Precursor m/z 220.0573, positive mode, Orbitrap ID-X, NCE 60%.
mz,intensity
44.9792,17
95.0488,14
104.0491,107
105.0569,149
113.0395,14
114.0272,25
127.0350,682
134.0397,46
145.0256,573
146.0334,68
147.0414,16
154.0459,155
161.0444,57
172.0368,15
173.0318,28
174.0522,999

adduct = [M+H]+
neutral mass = 219.0507
precursor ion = C9H9F3NO2+
neutral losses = CH2O2 (formic acid (or H2O + CO)) to 174.0522; C2H5NO2 (glycine) to 145.0256
formula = C9H8F3NO2
groups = carboxylic acid; aniline nitrogen; benzene ring; trifluoromethyl
smiles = O=C(O)CNc1cccc(C(F)(F)F)c1
